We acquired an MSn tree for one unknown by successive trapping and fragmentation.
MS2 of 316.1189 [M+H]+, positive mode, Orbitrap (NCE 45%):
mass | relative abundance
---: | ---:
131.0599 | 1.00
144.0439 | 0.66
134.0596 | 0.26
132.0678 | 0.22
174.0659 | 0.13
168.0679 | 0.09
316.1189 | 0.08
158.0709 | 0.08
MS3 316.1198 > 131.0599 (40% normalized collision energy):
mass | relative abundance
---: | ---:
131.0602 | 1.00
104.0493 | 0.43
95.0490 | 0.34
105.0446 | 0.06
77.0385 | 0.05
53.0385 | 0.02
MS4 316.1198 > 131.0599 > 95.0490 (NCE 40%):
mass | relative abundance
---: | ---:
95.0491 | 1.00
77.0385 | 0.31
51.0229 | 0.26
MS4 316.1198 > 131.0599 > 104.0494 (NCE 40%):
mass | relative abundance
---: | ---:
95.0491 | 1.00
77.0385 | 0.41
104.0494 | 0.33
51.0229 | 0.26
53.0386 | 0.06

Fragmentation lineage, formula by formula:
C18H14N5O+ -(C10H7N3O)-> C8H7N2+ -(CHN)-> C7H6N+
Question: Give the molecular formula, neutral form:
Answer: C18H13N5O
Question: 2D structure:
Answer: c1cc(-c2nc(Cn3cnc4ccccc43)no2)c2[nH]ccc2c1
